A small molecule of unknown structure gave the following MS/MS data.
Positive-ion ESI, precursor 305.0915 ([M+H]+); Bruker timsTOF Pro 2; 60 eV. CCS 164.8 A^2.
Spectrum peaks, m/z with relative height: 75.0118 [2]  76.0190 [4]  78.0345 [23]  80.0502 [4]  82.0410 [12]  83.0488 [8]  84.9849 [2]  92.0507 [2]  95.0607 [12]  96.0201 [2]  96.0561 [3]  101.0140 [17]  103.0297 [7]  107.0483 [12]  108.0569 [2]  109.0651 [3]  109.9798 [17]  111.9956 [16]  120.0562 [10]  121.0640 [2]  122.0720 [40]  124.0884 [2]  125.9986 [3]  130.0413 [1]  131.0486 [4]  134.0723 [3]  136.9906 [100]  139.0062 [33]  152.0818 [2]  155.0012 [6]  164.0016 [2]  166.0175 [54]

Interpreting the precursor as [M+H]+ gives M = 305.0915 - 1.0073, i.e. 304.0842 Da.
Only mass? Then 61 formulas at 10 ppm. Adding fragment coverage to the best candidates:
C13H13ClN6O +0.9 ppm, 99%
C12H13N6O2P +1.5 ppm, 99%
C9H14FN6O3P -2.2 ppm, 100%
C10H14ClFN6O2 -2.8 ppm, 95%
Both C13H13ClN6O and C9H14FN6O3P account for the product ions equally. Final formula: C13H13ClN6O (+0.9 ppm, RDBE 10).
Fragment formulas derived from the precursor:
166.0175 C7H5ClN3+, loss of C6H9N3O
139.0062 C6H4ClN2+, loss of C7H10N4O
136.9906 C6H2ClN2+, loss of C7H12N4O
122.0720 C6H8N3+, loss of C7H6ClN3O
111.9956 C5H3ClN+, loss of C8H11N5O
109.9798 C5HClN+, loss of C8H13N5O
101.0140 C6HN2+, loss of C7H13ClN4O
82.0410 C3H4N3+, loss of C10H10ClN3O
78.0345 C5H4N+, loss of C8H10ClN5O
Spectrum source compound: N#Cc1nc(NCC2CCOC2c2ncn[nH]2)ccc1Cl, C13H13ClN6O.
